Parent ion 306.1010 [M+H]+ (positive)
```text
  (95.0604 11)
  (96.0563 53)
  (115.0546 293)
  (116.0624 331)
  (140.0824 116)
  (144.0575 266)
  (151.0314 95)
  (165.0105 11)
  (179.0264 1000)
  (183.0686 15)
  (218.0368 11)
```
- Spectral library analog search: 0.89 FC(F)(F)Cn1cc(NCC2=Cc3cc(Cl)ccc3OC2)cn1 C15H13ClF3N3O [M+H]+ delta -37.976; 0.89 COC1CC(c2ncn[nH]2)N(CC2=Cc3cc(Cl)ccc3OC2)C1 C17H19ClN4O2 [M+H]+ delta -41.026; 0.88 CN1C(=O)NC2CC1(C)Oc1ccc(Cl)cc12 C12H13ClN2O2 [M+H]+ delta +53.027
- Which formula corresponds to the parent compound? C15H16ClN3O2
- Major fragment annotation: 179.0264 C10H8ClO+; 151.0314 C9H8Cl+; 140.0824 C6H10N3O+; 116.0624 C9H8+; 115.0546 C9H7+; 96.0563 C4H6N3+
- Seeing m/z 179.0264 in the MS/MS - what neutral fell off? C5H9N3O
- Output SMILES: OCCn1cc(NCC2=Cc3cc(Cl)ccc3OC2)cn1
- Which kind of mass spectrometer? Bruker timsTOF Pro 2
- Energy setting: 40 eV
- Collision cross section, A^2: 176.1
